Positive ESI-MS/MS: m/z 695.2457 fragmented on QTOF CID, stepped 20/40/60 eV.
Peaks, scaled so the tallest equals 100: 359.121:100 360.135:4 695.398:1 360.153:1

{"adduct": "[2M+Na]+", "neutral_mass": "336.1297", "formula": "C14H19F3N2O4"}
